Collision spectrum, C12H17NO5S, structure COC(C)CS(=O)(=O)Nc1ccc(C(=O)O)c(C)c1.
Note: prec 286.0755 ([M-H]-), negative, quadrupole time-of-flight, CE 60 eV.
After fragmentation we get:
• {90.0356, 13} C6H4N-
• {104.0508, 12} C7H6N-
• {105.0585, 35} C7H7N-
• {106.0664, 100} C7H8N-
• {149.0484, 2} C8H7NO2-
CCS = 163.9
